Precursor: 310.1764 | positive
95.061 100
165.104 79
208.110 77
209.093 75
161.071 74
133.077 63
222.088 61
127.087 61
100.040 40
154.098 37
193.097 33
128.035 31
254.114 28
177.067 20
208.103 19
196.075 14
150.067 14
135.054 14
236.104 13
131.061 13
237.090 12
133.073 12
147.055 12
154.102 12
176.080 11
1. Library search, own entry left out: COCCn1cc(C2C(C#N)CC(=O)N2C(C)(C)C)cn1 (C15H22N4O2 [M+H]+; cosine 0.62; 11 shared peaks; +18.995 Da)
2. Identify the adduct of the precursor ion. [M+H]+
3. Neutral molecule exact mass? 309.1689
4. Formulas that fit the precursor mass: C15H23N3O4 (+0.9 ppm), C13H28NO5P (-4.5 ppm), C13H20FN7O (-7.2 ppm), C15H23F4NO (-7.9 ppm), C11H19N9O2 (+9.6 ppm); 20 CHNOPSFCl formulas within 10 ppm
5. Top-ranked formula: C15H23N3O4
6. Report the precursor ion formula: C15H24N3O4+
7. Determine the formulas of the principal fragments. 222.088 C10H12N3O3+, 209.093 C10H13N2O3+, 208.110 C10H14N3O2+, 165.104 C9H13N2O+, 161.071 C9H9N2O+, 133.077 C8H9N2+, 127.087 C6H11N2O+, 95.061 C5H7N2+
8. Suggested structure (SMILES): COCCn1cc(C2C(C(=O)O)CC(=O)N2C(C)(C)C)cn1
9. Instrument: Bruker timsTOF Pro 2
10. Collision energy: 40 eV
11. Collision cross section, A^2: 177.9
